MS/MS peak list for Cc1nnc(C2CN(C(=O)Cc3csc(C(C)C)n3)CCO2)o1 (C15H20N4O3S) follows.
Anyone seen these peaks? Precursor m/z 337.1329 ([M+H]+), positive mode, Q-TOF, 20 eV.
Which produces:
mass_to_charge = { 140.054, 168.048, 170.044, 170.093, 211.091, 337.133 };
y = { 5, 58, 3, 48, 5, 100 };
ion = ["C7H10NS+", "C8H10NOS+", "", "C7H12N3O2+", "C10H15N2OS+", "C15H21N4O3S+"]
CCS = 172.0
